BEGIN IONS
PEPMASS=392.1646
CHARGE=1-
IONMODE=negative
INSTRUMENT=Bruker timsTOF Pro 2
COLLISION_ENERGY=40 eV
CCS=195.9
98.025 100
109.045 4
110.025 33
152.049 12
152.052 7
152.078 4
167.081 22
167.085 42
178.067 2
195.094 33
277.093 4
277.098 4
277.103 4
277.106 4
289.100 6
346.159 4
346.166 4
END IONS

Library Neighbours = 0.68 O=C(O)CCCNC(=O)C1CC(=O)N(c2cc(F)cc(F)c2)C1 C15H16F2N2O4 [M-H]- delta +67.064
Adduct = [M+HCOO]-
Candidate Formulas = C13H25F4N3OS (+2.7 ppm), C18H22FN3O3 (+5.4 ppm), C21H21N3O2 (+8.7 ppm); 50 CHNOPSFCl formulas within 10 ppm
Formula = C18H22FN3O3
Fragments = 289.100 C15H14FN2O3-, 195.094 C10H12FN2O-, 152.052 C8H7FNO-, 110.025 C5H4NO2-, 98.025 C4H4NO2-
Name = N-{2-[(1-cyclopropyl-5-oxopyrrolidin-3-yl)formamido]ethyl}-3-fluoro-4-methylbenzamide
Smiles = Cc1ccc(C(=O)NCCNC(=O)C2CC(=O)N(C3CC3)C2)cc1F
